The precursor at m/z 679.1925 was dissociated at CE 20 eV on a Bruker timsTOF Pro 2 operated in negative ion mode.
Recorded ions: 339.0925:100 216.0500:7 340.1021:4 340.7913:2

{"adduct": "[2M-H]-", "formula": "C14H17FN4O3S", "fragments": "216.0500 C9H11FNO2S-", "groups": "amide; sulfonamide; benzene ring; pyrazole; aryl fluoride", "smiles": "CC(C)NS(=O)(=O)c1ccc(F)c(C(=O)Nc2cnn(C)c2)c1"}
